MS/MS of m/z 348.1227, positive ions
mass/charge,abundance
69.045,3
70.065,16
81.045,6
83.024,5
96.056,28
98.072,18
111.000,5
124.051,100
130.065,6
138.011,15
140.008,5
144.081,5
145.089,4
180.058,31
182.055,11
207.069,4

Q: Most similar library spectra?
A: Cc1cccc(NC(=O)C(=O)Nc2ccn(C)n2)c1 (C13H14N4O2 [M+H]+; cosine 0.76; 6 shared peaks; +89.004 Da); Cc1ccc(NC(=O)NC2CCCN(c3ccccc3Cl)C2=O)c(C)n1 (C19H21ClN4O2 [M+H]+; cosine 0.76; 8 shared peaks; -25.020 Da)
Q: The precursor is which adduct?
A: [M+H]+
Q: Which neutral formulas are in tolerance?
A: C12H27FNO3PS2 (+0.1 ppm), C16H18ClN5O2 (+1.5 ppm), C16H17F4NO3 (+2.8 ppm), C14H14FN7O3 (+3.5 ppm); 75 CHNOPSFCl formulas within 10 ppm
Q: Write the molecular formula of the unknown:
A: C16H18ClN5O2
Q: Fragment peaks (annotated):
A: 180.058 C10H11ClN+; 124.051 C5H6N3O+; 96.056 C4H6N3+
Q: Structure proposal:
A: c1cc(NC(=O)NC2CCCN(c3ccccc3Cl)C2=O)nn1C
Q: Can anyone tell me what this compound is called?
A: 1-[1-(2-chlorophenyl)-2-oxopiperidin-3-yl]-3-(1-methyl-1H-pyrazol-3-yl)urea
Q: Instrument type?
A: Bruker timsTOF Pro 2
Q: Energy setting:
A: 60 eV
Q: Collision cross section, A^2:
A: 177.9
